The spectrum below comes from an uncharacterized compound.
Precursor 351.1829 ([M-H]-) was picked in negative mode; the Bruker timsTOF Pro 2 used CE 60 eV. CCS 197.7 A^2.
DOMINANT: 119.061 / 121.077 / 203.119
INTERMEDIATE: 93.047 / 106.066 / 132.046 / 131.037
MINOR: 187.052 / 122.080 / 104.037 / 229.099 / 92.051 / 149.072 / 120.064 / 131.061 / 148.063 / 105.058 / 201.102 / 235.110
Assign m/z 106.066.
C7H8N-
What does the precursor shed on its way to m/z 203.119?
C8H8N2O
Formula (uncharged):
C20H24N4O2
IHD?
11
Q: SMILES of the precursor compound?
Cc1ccc(C(=O)NCC2CC2)cc1NC(=O)c1cnn2c1CCCC2
Identified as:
N-{5-[(cyclopropylmethyl)carbamoyl]-2-methylphenyl}-4H,5H,6H,7H-pyrazolo[1,5-a]pyridine-3-carboxamide
